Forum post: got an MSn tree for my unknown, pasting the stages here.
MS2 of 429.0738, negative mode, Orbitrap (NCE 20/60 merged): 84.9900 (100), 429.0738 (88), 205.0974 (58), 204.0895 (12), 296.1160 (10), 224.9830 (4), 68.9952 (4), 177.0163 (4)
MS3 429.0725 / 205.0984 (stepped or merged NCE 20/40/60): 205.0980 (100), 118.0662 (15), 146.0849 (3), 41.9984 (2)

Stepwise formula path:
C18H16F3N2O5S-, minus C7H3F3O3S gives C11H13N2O2-
- How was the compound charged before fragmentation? [M-H]-
- Proposed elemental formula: C18H17F3N2O5S
- Proposed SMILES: COC(=O)N1CCc2ccc(NS(=O)(=O)c3ccc(OC(F)(F)F)cc3)cc2C1
